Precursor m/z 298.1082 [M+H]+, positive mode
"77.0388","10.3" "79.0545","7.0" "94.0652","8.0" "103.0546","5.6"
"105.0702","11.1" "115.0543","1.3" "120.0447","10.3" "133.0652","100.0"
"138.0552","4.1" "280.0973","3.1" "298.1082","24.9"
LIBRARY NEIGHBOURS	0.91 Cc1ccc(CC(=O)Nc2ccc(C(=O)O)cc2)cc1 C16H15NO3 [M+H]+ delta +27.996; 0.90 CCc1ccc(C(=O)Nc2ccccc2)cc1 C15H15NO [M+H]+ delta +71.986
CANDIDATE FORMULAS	C17H15NO4 (+2.7 ppm), C12H16ClN5O2 (+5.6 ppm), C11H24NO2PS2 (+7.8 ppm); 35 CHNOPSFCl formulas within 10 ppm
FORMULA	C17H15NO4
FRAGMENTS	133.0652 C9H9O+, 120.0447 C7H6NO+, 105.0702 C8H9+, 94.0652 C6H8N+, 77.0388 C6H5+
DIAGNOSTIC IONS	77.0388 = phenyl
GROUPS	carboxylic acid; amide; benzene ring
SMILES	O=C(Cc1ccc2c(c1)CCO2)Nc1ccc(C(=O)O)cc1
INSTRUMENT	Bruker timsTOF Pro 2
COLLISION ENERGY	20/40/60 eV combined
CCS	175.6
